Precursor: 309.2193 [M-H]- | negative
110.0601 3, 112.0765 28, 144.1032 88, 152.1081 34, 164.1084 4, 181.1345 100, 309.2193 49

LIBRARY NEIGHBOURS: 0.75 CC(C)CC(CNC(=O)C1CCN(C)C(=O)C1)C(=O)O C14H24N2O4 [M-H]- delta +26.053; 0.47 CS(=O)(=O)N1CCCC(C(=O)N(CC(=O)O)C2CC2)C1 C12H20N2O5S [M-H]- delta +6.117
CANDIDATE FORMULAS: C17H30N2O3 (+3.0 ppm), C15H27FN6 (-5.0 ppm), C17H33ClF2 (+8.7 ppm); 12 CHNOPSFCl formulas within 10 ppm
FORMULA: C17H30N2O3
SMILES: CCC(C)(C)C(O)C(=O)N1CCCC(C(=O)NCC2CC2)C1
INSTRUMENT: Bruker timsTOF Pro 2
COLLISION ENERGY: 20/40/60 eV combined
CCS: 176.9
